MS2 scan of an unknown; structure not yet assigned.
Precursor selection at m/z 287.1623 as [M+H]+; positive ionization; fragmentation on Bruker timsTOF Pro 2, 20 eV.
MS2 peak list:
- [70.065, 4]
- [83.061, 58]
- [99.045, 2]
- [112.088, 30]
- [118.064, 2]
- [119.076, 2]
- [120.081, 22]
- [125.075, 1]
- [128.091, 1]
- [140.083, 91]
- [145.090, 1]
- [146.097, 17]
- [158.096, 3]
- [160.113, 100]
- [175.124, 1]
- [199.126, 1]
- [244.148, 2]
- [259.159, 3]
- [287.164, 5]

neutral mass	286.1542
precursor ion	C14H19N6O+
fragments	160.113 C11H14N+; 120.081 C8H10N+; 83.061 C4H7N2+
formula	C14H18N6O
rdbe	9
groups	amide; aniline nitrogen; benzene ring
smiles	CC(CNC(=O)Cn1cnnn1)N1CCc2ccccc21
